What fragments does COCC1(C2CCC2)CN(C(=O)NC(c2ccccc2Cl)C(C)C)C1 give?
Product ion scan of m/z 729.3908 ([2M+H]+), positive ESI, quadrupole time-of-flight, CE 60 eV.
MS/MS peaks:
m/e,I(rel)
95.0857,6
124.1123,5
125.0156,16
156.1388,100
167.0628,3
182.1180,6
199.1448,8
365.1994,14
